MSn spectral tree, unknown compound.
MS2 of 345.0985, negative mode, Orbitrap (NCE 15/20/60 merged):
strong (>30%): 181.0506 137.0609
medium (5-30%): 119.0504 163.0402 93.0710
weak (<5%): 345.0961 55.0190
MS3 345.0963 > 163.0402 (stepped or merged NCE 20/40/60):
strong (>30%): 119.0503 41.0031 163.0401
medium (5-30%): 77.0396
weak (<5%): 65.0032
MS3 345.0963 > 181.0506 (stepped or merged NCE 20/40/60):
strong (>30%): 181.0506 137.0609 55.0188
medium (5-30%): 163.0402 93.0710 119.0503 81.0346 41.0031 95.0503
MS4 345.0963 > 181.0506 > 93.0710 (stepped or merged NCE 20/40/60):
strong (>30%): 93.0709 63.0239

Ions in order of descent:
C18H17O7- -(C9H10O4)-> C9H7O3-
C18H17O7- -(C9H8O3)-> C9H9O4- -(C2O4)-> C7H9-
ADDUCT	[M-H]-
FORMULA	C18H18O7
CLASS	Depsides and depsidones
SMILES	Cc1cc(C(=O)Oc2c(C)cc(C(=O)O)c(O)c2C)c(O)c(C)c1O
